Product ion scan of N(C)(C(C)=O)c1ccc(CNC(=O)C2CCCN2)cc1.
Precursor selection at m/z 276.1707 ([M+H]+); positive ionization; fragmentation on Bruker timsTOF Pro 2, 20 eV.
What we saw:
MZ | Relative intensity (%) | annotation
:-: | :-: | :-:
70.0655 | 4 | C4H8N+
120.0813 | 27 | C8H10N+
127.0869 | 2 | C6H11N2O+
162.0923 | 100 | C10H12NO+
179.1193 | 8 | C10H15N2O+
276.1709 | 34 | C15H22N3O2+
